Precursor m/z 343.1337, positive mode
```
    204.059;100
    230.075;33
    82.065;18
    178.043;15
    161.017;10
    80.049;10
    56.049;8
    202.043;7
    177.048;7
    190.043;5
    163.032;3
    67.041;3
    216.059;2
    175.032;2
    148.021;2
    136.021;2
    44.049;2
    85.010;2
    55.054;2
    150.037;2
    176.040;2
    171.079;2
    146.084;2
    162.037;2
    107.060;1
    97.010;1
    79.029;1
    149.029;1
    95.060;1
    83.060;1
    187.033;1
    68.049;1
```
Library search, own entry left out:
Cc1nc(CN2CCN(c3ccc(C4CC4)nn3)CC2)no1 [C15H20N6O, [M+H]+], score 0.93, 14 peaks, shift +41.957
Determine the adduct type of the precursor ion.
[M+H]+
Neutral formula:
C16H18N6OS
Can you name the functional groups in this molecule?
tertiary amine, piperazine, thiophene
Elucidated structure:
Cc1nc(CN2CCN(c3ccc(-c4cccs4)nn3)CC2)no1
Instrument:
Orbitrap ID-X
Collision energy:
60% (normalized)
